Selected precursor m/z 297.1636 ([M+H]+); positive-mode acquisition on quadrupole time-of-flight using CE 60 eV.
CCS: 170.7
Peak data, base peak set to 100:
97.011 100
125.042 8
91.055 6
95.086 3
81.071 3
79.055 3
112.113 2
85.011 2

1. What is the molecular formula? C15H24N2O2S
2. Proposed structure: CCC(NC(=O)N1CCCC1(CC)CO)c1cccs1
